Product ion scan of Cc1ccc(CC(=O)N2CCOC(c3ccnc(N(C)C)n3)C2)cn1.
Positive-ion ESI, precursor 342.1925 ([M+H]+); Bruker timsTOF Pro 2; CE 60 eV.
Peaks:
106.0657 1.00 C7H8N+; 134.0606 0.49 C8H8NO+;
138.1030 0.35 C7H12N3+; 77.0383 0.33 C6H5+;
79.0543 0.23; 136.0878 0.13 C7H10N3+;
122.0711 0.09 C6H8N3+; 166.0990 0.06 C8H12N3O+;
124.0871 0.06 C6H10N3+; 71.0605 0.05;
97.0769 0.05; 123.0793 0.04;
72.0440 0.04 C3H6NO+; 150.1028 0.04 C8H12N3+;
94.0530 0.03 C5H6N2+; 95.0613 0.03 C5H7N2+;
133.0760 0.03 C8H9N2+; 67.0418 0.02 C4H5N+
